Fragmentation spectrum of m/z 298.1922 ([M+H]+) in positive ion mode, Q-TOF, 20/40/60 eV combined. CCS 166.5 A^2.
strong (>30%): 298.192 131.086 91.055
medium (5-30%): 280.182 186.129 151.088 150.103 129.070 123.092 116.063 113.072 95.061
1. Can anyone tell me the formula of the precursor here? C18H24N3O+
2. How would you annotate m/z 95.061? C5H7N2+
3. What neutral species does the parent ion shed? H2O (water) to 280.182
4. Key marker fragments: 91.055 = benzyl/tropylium
5. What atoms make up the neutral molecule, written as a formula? C18H23N3O
6. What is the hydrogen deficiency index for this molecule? 9
7. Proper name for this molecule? (2S,3S)-2-(1-methyl-1H-imidazol-2-yl)-N-(1,2,3,4-tetrahydronaphthalen-2-yl)oxolan-3-amine
8. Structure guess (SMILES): Cn1ccnc1C1OCCC1NC1CCc2ccccc2C1
